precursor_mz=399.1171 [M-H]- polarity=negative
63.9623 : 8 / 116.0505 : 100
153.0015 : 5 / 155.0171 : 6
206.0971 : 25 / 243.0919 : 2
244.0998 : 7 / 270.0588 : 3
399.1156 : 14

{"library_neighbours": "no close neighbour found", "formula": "C24H20N2O2S", "fragments": "206.0971 C15H12N-; 116.0505 C8H6N-; 63.9623 O2S-", "smiles": "O=S(=O)(Cc1ccccc1)N1C=Cc2ccccc2C1c1c[nH]c2ccccc12", "name": "IBR2", "instrument": "Orbitrap ID-X", "collision_energy": "NCE 20%"}
